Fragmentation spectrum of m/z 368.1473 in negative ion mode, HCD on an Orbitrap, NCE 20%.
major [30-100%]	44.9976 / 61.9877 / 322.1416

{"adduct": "[M+HCOO]-", "formula": "C16H17N7O", "precursor_ion": "C17H18N7O3-", "fragments": "322.1416 C16H16N7O-", "neutral_losses": "CH2O2 (formic acid from the adduct) to 322.1416", "smiles": "O=C(NCc1nnc2ccc(N3CCCC3)nn12)c1ccncc1"}
